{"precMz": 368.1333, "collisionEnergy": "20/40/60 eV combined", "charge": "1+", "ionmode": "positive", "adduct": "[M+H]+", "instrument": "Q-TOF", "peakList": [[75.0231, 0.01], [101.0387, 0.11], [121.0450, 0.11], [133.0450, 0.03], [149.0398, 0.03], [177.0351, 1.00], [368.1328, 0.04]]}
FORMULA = C18H22FNO4S
SMILES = Cc1c(C(=O)N(CC(C)C)C2CCS(=O)(=O)C2)oc2ccc(F)cc12
NAME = N-(1,1-dioxo-1lambda6-thiolan-3-yl)-5-fluoro-3-methyl-N-(2-methylpropyl)-1-benzofuran-2-carboxamide
